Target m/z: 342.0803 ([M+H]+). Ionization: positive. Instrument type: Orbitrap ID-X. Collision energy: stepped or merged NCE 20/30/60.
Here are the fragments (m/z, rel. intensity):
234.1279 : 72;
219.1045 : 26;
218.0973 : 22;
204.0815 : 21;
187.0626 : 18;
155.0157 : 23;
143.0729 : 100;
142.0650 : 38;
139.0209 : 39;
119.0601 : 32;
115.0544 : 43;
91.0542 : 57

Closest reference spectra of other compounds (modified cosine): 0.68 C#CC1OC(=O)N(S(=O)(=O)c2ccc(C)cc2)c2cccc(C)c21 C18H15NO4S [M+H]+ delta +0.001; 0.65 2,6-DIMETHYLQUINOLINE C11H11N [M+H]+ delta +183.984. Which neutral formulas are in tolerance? C8H11ClF3N9O (+0.9 ppm), C18H15NO4S (+2.5 ppm), C14H15NO9 (-4.9 ppm); 47 CHNOPSFCl formulas within 5 ppm. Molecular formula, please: C18H15NO4S. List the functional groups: sulfonamide, carbamate, benzene ring, alkyne. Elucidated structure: C#CC1(C)OC(=O)N(S(=O)(=O)c2ccc(C)cc2)c2ccccc21.
